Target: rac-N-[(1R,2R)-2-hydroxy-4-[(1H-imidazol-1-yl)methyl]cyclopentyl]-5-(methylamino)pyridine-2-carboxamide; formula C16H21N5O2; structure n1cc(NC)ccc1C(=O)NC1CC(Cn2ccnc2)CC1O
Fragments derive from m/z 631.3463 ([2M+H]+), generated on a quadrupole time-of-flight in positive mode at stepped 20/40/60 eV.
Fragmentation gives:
[316.1776] 100.0
[248.1386] 17.4
[135.0556] 8.0
[107.0621] 7.8
[97.0669] 4.4
